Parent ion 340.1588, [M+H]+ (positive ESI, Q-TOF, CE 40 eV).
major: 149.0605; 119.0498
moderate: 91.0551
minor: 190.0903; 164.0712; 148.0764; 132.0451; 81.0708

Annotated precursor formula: C17H26NO4S+. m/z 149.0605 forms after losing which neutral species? C8H17NO2S. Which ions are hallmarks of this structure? 91.0551 = benzyl/tropylium. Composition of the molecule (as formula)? C17H25NO4S. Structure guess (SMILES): COC(=O)c1ccccc1CN(C)C1CCCCC1S(C)(=O)=O. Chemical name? methyl 2-{[(2-methanesulfonylcyclohexyl)(methyl)amino]methyl}benzoate.
